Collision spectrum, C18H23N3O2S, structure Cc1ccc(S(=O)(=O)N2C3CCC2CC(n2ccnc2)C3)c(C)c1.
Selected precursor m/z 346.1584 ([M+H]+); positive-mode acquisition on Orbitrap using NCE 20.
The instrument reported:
(69.0445, 3); (169.0320, 4); (278.1212, 50); (346.1584, 100)
